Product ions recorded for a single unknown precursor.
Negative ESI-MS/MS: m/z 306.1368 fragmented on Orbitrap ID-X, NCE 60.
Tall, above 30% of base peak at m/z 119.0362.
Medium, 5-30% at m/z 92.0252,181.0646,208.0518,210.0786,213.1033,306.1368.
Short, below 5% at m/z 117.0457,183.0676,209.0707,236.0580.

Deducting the [M-H]- adduct from the precursor gives 306.1368 + 1.0073 = 307.1441 Da.
Within 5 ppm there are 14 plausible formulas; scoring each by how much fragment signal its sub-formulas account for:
C14H18FN5O2 -1.2 ppm, 75%
C17H17N5O +2.5 ppm, 100%
C9H21N7O3S +4.6 ppm, 39%
Fragment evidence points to C17H17N5O; deviation +2.5 ppm, 12 rings plus double bonds.
Formulas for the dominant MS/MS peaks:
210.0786 C11H8N5-, loss of C6H8O
209.0707 C11H7N5-, loss of C6H9O
119.0362 C5H3N4-, loss of C12H13NO
Product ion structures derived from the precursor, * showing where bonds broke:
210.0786 *Nc1cccc(-c2ccc3nncn3n2)c1
209.0707 *Nc1cccc(-c2ccc3nncn3n2)c1
119.0362 *c1ccc2nncn2n1
This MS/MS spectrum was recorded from O=C(Nc1cccc(-c2ccc3nncn3n2)c1)C1CCCC1, which has the formula C17H17N5O.
